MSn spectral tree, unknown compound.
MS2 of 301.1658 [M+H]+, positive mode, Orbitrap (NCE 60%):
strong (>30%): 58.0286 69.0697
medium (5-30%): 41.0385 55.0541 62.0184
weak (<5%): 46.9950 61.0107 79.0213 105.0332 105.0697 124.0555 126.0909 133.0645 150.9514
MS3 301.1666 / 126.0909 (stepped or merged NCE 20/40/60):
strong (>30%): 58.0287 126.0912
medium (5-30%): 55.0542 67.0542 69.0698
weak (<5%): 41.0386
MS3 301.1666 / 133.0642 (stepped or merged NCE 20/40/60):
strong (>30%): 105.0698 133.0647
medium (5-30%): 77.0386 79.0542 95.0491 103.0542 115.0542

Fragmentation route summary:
C16H21N4O2+, minus C9H9N3O gives C7H12NO+
1. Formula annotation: C16H20N4O2
2. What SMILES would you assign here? CN(C(=O)NCc1noc(-c2ccccc2)n1)C1CCCC1
